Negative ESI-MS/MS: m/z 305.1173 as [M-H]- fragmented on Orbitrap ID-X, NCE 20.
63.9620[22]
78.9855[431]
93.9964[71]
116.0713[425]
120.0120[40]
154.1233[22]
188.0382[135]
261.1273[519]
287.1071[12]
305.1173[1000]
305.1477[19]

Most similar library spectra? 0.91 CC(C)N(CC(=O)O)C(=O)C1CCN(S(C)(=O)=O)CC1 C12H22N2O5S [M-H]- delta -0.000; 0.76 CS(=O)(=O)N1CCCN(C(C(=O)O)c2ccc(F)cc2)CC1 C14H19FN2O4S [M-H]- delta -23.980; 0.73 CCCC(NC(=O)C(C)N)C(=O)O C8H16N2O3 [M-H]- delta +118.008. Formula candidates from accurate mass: C12H22N2O5S (-1.2 ppm), C12H19F5O3 (-2.8 ppm), C20H18O3 (-3.3 ppm); 21 CHNOPSFCl formulas within 5 ppm. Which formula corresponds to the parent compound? C12H22N2O5S. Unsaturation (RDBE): 3. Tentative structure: O=S(C)(=O)N1CCC(C(=O)N(CCC)CC(=O)O)CC1.
